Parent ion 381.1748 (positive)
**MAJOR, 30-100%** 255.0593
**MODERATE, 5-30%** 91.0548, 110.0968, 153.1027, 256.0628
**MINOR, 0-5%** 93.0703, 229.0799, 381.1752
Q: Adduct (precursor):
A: [M+H]+
Q: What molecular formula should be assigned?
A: C21H24N4OS
Q: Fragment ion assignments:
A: 255.0593 C14H11N2OS+, 153.1027 C8H13N2O+, 110.0968 C7H12N+, 91.0548 C7H7+
Q: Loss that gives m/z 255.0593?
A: C7H14N2
Q: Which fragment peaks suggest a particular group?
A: 91.0548 = benzyl/tropylium
Q: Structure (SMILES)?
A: Cc1nn(Cc2ccccc2)c2sc(C(=O)NC3CC4CNC(C4)C3)cc12
Q: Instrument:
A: Bruker timsTOF Pro 2
Q: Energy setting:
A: 40 eV
Q: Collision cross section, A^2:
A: 201.1
